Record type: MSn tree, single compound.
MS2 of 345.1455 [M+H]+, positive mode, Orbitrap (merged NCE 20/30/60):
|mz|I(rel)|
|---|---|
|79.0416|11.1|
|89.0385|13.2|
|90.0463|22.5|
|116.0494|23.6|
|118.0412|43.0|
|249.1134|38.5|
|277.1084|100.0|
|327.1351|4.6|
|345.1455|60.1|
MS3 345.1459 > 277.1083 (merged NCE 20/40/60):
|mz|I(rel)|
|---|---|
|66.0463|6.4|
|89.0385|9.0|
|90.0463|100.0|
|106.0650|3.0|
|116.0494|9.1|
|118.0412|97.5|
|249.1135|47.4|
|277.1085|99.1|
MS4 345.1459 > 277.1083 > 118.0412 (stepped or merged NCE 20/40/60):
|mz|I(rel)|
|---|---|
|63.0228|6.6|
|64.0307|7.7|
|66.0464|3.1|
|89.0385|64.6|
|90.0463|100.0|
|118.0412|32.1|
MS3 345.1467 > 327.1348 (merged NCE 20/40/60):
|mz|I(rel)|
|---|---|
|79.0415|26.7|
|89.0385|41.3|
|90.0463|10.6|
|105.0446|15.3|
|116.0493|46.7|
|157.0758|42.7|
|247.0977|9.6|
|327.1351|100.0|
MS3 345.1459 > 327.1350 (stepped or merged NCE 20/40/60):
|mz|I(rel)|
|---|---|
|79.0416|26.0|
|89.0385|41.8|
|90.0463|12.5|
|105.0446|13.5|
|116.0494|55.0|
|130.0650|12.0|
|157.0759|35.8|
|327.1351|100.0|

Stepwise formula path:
C19H17N6O+ -(C3H4N2)-> C16H13N4O+ -(C8H7N4)-> C8H6O+
C19H17N6O+ -(H2O)-> C19H15N6+
C19H17N6O+ -(H2O)-> C19H15N6+
- Write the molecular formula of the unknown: C19H16N6O
- Please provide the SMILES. O=C(Nc1cc(-c2ccncc2)[nH]n1)c1ccc(Cn2cccn2)cc1
- Exam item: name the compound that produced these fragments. 4-[(1H-pyrazol-1-yl)methyl]-N-[3-(pyridin-4-yl)-1H-pyrazol-5-yl]benzamide
